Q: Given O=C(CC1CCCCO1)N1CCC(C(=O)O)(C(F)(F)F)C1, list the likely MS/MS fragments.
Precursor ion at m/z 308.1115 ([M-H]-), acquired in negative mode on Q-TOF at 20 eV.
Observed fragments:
| m/z | rel. int. | ion |
|---|---|---|
| 98.0415 | 7 |  |
| 125.0603 | 60 | C7H9O2- |
| 145.0664 | 19 |  |
| 224.1092 | 10 | C12H15FNO2- |
| 244.1151 | 100 | C12H16F2NO2- |
| 264.1223 | 4 | C12H17F3NO2- |
Ion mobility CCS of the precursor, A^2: 165.1
